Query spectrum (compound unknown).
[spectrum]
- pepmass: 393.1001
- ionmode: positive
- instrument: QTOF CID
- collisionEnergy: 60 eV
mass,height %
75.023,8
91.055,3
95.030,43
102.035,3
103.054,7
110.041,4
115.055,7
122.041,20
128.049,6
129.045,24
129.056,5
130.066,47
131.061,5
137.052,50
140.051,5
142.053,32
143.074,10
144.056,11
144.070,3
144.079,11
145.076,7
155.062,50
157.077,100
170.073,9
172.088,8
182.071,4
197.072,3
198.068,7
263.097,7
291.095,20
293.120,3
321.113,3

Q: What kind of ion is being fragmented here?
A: [M+H]+
Q: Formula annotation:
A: C20H13FN4O4
Q: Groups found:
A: carboxylic acid; lactam; benzene ring; aryl fluoride
Q: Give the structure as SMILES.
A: c1(-c2nn3c(nc2=O)-c2ccccc2N2C(=O)CCC23C(=O)O)ccc(F)cc1
